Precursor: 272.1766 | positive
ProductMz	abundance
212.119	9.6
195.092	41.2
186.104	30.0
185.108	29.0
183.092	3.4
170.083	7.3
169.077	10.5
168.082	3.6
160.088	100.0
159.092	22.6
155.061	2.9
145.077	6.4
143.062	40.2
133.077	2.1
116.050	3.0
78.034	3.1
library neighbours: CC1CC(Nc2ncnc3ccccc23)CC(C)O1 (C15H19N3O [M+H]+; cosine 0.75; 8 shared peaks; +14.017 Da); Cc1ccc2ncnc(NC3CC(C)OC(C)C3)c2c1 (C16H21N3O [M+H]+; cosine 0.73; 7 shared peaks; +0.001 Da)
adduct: [M+H]+
formula: C16H21N3O
rdbe: 8
smiles: n1cnc(NC2CC(OC(C)C)C2)c2cc(C)ccc12
instrument: Bruker timsTOF Pro 2
collision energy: 40 eV
ccs: 164.8
